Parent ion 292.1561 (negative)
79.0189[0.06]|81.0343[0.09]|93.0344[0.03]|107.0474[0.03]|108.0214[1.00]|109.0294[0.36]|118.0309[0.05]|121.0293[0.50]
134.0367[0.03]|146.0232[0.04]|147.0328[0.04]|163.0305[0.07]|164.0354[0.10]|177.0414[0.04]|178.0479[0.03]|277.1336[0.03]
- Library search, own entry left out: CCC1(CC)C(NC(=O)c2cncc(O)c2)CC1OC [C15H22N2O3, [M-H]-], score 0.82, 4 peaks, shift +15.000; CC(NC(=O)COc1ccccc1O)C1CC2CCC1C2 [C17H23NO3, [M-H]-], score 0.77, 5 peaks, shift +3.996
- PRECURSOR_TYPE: [M-H]-
- Which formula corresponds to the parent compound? C16H23NO4
- Identify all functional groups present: amide, phenol, methoxy, benzene ring
- Which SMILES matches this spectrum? C1C(CCNC(=O)c2cc(OC)ccc2O)CCOC1C
- Which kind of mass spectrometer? Bruker timsTOF Pro 2
- Energy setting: 60 eV
- CCS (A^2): 176.9
